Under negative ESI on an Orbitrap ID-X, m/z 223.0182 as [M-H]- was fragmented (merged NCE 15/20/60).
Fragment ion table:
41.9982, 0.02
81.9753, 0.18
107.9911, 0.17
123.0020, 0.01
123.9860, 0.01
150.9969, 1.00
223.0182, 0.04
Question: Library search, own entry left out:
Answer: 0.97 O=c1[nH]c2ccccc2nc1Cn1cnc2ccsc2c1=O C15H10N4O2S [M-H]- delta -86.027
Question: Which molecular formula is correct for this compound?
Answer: C9H8N2O3S
Question: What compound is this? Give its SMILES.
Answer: O=C(O)CCn1cnc2ccsc2c1=O
